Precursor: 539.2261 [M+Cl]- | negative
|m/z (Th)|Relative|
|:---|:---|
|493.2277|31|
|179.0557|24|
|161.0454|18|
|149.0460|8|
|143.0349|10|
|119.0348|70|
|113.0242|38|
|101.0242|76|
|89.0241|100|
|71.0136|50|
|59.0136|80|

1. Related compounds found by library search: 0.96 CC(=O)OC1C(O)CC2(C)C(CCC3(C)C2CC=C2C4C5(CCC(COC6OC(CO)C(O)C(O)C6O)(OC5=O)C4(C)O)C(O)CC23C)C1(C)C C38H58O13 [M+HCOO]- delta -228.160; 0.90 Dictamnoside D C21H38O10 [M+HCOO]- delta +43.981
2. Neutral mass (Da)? 504.2571
3. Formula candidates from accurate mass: C24H40O11 (-0.7 ppm), C29H36N4O2S (+1.6 ppm), C25H41FO7S (+2.0 ppm), C25H44O6S2 (-2.4 ppm), C25H42ClFN2O3S (-4.3 ppm); 110 CHNOPSFCl formulas within 5 ppm
4. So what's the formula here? C24H40O11
5. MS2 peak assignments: 119.0348 C4H7O4-, 101.0242 C4H5O3-, 89.0241 C3H5O3-, 71.0136 C3H3O2-, 59.0136 C2H3O2-
6. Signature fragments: 113.0242 = hexuronic-acid or hexose ring fragment, 59.0136 = acetate or sugar cross-ring ion
7. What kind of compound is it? Fatty acyl glycosides
8. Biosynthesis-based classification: Terpenoids / Apocarotenoids / Apocarotenoids(ε-)
9. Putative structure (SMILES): CC1=CC(=O)CC(C)(C)C1CCC(C)OC1OC(COC2OCC(O)C(O)C2O)C(O)C(O)C1O
10. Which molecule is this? 2-Cyclohexen-1-one, 3,5,5-trimethyl-4-(3-((6-O-beta-D-xylopyranosyl-beta-D-glucopyranosyl)oxy)butyl)-
11. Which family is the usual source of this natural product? Celastraceae
12. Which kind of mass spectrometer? Orbitrap ID-X
13. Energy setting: NCE 30
